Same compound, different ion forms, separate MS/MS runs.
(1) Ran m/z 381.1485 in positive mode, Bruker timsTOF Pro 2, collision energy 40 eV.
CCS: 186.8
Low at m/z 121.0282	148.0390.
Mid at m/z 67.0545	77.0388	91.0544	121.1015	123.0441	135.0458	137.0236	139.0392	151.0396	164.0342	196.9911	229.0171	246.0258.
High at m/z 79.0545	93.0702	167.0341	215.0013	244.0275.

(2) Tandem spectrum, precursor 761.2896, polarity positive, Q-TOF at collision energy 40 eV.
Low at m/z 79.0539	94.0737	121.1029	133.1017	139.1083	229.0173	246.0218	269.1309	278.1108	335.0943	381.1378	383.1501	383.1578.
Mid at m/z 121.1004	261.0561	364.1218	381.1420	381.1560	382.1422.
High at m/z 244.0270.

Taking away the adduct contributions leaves 380.1412 from 381.1485 as [M+H]+, 380.1412 from 761.2896 as [2M+H]+.
Formula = C18H24N2O5S
Fragments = from the [2M+H]+ precursor, 364.1218 C18H22NO5S+; 244.0270 C9H10NO5S+; 121.1004 C9H13+; 79.0539 C6H7+
Smiles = C(=O)(c1c(OC)ccc(S(N)(=O)=O)c1OC)N1CC2(CCC2)C1C1CC1
